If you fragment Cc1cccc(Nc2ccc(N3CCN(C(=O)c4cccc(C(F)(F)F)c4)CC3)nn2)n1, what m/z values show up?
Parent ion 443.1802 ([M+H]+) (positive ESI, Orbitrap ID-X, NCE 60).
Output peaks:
x <- c(173.021, 185.083, 110.060, 170.072, 214.110, 228.125, 216.064, 443.182, 226.110, 242.079, 200.093, 92.049, 187.098, 145.026, 202.109, 269.152)
RelativeIntensity <- c(100, 48, 31, 13, 7, 6, 6, 6, 5, 5, 5, 5, 5, 5, 3, 3)
ann <- c("C8H4F3O+", "C10H9N4+", NA, "C10H8N3+", NA, NA, "C10H9F3NO+", "C22H22F3N6O+", NA, "C12H11F3NO+", "C10H10N5+", "C6H6N+", "C10H11N4+", "C7H4F3+", "C10H12N5+", NA)
